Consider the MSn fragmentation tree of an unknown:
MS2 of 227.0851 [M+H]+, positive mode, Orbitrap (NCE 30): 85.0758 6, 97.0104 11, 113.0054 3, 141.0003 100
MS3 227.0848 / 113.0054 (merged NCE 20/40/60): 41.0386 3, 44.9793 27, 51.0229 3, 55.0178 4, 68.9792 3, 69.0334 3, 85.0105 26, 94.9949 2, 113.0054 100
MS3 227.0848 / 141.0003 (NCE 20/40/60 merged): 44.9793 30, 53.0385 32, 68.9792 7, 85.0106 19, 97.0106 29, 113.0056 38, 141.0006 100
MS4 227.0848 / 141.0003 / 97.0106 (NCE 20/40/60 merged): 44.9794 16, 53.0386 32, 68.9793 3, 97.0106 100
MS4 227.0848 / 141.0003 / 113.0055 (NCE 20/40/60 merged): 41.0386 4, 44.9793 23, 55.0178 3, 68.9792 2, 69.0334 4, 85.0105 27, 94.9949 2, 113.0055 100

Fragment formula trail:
C10H15N2O2S+, minus C5H10N2O gives C5H5OS+
C10H15N2O2S+, minus C4H10N2 gives C6H5O2S+, minus CO2 gives C5H5S+
C10H15N2O2S+, minus C4H10N2 gives C6H5O2S+, minus CO gives C5H5OS+
Question: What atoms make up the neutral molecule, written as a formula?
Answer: C10H14N2O2S
Question: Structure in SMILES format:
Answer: O=C(O)c1ccc(CN2CCNCC2)s1
Question: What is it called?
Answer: 5-(piperazin-1-ylmethyl)thiophene-2-carboxylic acid
